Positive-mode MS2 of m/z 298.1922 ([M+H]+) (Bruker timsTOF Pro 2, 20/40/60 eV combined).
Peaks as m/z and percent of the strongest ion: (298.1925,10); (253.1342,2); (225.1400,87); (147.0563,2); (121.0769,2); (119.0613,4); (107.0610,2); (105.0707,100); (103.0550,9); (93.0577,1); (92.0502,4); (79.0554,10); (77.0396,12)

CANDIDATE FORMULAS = C18H23N3O (+2.7 ppm), C16H28NO2P (-2.8 ppm), C8H24FN9S (-3.4 ppm), C17H28ClNO (-3.4 ppm), C14H29ClFNO2 (-7.3 ppm); 14 CHNOPSFCl formulas within 10 ppm
FORMULA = C18H23N3O
DIAGNOSTIC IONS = 77.0396 = phenyl
GROUPS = amide, tertiary amine, benzene ring, pyridine
SMILES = Cc1ccccc1CN(CC(=O)N(C)C)Cc1ccccn1
